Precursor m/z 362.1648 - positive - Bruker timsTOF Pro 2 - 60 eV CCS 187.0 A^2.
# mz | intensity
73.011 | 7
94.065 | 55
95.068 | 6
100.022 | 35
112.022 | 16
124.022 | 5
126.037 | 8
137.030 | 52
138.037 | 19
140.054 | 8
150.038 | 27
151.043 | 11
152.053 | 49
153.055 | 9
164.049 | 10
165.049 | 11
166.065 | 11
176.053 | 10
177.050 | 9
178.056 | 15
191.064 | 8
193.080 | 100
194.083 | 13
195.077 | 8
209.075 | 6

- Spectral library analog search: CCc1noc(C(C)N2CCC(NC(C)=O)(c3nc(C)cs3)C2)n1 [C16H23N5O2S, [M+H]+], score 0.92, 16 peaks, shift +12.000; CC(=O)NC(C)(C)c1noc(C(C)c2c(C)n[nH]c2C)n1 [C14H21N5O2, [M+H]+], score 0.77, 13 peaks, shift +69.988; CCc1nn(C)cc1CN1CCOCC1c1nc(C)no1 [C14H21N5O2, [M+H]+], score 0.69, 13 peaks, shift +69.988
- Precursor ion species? [M+H]+
- Anyone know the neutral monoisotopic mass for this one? 361.1572
- Formulas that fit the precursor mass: C17H23N5O2S (+0.8 ppm), C9H19F4N9O2 (-6.3 ppm), C13H29ClFN3O3S (-7.5 ppm), C10H23F3N7O2P (-7.7 ppm); 66 CHNOPSFCl formulas within 10 ppm
- Which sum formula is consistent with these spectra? C17H23N5O2S
- Annotated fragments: 193.080 C10H13N2S+; 152.053 C8H10NS+; 137.030 C7H7NS+; 100.022 C4H6NS+; 94.065 C6H8N+
- Unsaturation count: 9
- Inferred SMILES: CC(=O)NC1(c2nc(C)cs2)CCN(C(C)c2nc(C3CC3)no2)C1
- Assigned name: N-{1-[1-(3-cyclopropyl-1,2,4-oxadiazol-5-yl)ethyl]-3-(4-methyl-1,3-thiazol-2-yl)pyrrolidin-3-yl}acetamide
